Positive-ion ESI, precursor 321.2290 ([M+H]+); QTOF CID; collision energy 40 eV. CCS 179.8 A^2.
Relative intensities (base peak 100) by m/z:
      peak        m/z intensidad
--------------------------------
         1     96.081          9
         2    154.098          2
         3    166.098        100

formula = C17H28N4O2
rdbe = 6
smiles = CC(C)C(C)N(C(=O)Cn1nc2n(c1=O)CCCCC2)C1CC1
